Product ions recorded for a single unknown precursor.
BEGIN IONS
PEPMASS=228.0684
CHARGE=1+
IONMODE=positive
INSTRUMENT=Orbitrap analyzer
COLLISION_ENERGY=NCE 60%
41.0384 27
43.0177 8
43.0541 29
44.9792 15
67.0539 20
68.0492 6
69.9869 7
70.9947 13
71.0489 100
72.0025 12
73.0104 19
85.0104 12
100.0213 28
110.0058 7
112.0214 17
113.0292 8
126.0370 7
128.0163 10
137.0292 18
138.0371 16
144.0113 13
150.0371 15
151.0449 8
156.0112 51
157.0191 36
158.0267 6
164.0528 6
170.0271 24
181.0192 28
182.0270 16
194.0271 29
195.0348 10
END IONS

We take [M+H]+, so the intact neutral weighs 228.0684 - 1.0073 = 227.0611 Da.
Searched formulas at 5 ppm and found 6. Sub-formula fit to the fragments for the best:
C5H14ClN5OS +1.6 ppm, 76%
C11H6FN5 +1.8 ppm, 40%
C10H13NO3S -2.2 ppm, 100%
C8H7F2N5O -3.3 ppm, 60%
Under C10H13NO3S, m/z 137.0292 reads as C7H7NS+; under C5H14ClN5OS it has no valid formula.
Top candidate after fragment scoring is C10H13NO3S at -2.2 ppm with RDBE 5.
Working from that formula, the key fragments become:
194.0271 C9H8NO2S+, loss of CH6O
181.0192 C8H7NO2S+, loss of C2H7O
157.0191 C6H7NO2S+, loss of C4H7O
156.0112 C6H6NO2S+, loss of C4H8O
100.0213 C4H6NS+, loss of C6H8O3
71.0489 C4H7O+, loss of C6H7NO2S
43.0541 C3H7+, loss of C7H7NO3S
Fragment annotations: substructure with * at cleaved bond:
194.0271 *C(=O)c1sc(C2CCCOC2)nc1*
157.0191 *C(*)c1nc(C)c(C(=O)O)s1
156.0112 *C(*)c1nc(C)c(C(=O)O)s1
100.0213 *c1nc(C)c(*)s1
The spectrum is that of 4-methyl-2-(oxan-3-yl)-1,3-thiazole-5-carboxylic acid, C10H13NO3S, SMILES Cc1nc(C2CCCOC2)sc1C(=O)O.
